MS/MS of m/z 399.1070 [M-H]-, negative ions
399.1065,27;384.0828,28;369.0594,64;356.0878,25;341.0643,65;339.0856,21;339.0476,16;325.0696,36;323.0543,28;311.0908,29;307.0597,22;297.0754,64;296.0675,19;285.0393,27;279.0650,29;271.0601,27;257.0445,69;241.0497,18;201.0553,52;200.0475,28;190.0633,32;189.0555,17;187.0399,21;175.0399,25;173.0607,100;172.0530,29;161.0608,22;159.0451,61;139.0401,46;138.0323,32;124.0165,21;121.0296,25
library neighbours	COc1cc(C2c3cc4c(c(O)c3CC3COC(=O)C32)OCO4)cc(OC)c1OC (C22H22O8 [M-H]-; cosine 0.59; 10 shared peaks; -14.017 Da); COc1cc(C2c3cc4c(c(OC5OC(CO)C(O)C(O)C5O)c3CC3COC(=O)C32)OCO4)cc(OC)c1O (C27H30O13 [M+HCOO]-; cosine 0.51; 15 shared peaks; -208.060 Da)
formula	C21H20O8
fragments	369.0594 C19H13O8-, 341.0643 C18H13O7-, 297.0754 C17H13O5-, 257.0445 C14H9O5-, 201.0553 C12H9O3-, 173.0607 C11H9O2-, 159.0451 C10H7O2-, 139.0401 C7H7O3-
class	Lignan lactones
np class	Shikimates and Phenylpropanoids / Lignans / Arylnaphthalene and aryltetralin lignans
groups	lactone, phenol, methoxy, benzene ring
name	4-hydroxy-9-(4-hydroxy-3,5-dimethoxy-phenyl)-5a,6,8a,9-tetrahydro-5H-isobenzofuro[6,5-f][1,3]benzodioxol-8-one
smiles	COc1cc(C2c3cc4c(c(O)c3CC3COC(=O)C32)OCO4)cc(OC)c1O
reported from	Podophyllum peltatum, Sinopodophyllum hexandrum, Linum flavum, Linum capitatum and 20 more
instrument	Orbitrap ID-X
collision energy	NCE 45
